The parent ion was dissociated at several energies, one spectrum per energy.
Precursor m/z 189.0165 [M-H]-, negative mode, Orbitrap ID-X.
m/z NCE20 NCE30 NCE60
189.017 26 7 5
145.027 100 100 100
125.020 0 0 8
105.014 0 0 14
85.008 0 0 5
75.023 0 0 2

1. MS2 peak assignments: 145.027 C7H4F3-; 105.014 C7H2F-
2. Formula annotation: C8H5F3O2
3. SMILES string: O=C(O)c1ccc(C(F)(F)F)cc1
4. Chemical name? 4-(Trifluoromethyl)benzoic acid
